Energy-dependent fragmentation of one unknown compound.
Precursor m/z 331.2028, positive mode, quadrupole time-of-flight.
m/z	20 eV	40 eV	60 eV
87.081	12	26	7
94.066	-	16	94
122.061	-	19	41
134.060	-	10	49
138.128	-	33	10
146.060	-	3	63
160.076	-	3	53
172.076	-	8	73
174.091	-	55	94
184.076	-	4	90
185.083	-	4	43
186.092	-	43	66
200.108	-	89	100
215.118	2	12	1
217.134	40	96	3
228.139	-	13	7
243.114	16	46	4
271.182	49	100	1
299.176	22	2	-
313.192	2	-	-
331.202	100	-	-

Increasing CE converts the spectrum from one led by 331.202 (C19H27N2O3+) to one led by 200.108 (C13H14NO+).
{"adduct": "[M+H]+", "formula": "C19H26N2O3", "smiles": "o1c(C2CCN(C(=O)C(CCC)OC)CC2)nc2cccc(C)c12", "name": "2-methoxy-1-[4-(7-methyl-1,3-benzoxazol-2-yl)piperidin-1-yl]pentan-1-one"}
